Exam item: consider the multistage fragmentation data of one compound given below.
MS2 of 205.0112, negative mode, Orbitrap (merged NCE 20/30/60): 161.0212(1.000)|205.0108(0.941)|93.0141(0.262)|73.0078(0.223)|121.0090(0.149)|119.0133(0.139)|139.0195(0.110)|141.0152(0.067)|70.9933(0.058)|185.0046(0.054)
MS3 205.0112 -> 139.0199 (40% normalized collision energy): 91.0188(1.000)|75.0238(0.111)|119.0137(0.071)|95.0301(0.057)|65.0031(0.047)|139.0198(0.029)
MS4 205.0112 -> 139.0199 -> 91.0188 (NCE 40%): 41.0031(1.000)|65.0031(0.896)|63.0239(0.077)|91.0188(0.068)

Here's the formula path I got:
C8H4F3O3- -(CF2O)-> C7H4FO2- -(CHFO)-> C6H3O-
- Identify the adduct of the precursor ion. [M-H]-
- Give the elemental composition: C8H5F3O3
- Structure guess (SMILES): FC(F)(F)c1ccc(C(=O)O)cc1O
